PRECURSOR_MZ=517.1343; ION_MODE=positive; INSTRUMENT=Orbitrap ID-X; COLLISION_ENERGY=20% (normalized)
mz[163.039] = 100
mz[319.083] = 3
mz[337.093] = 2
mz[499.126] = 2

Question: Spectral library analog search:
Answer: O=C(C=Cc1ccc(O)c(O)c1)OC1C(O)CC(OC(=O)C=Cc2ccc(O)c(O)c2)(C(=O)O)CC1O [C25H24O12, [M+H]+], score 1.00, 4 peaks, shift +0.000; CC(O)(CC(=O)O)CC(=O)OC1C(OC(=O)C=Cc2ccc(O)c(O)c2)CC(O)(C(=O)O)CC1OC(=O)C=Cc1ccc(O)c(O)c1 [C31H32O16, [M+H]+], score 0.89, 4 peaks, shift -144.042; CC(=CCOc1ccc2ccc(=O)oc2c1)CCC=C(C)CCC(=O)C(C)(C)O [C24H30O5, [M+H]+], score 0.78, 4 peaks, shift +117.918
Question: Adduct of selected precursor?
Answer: [M+H]+
Question: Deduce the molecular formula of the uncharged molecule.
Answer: C25H24O12
Question: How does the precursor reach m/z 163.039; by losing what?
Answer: C16H18O9
Question: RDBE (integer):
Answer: 14
Question: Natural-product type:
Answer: Shikimates and Phenylpropanoids / Phenylpropanoids (C6-C3)
Question: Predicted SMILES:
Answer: C(=Cc1ccc(O)c(O)c1)C(=O)OC1C(O)CC(O)(C(=O)O)CC1OC(=O)C=Cc1ccc(O)c(O)c1
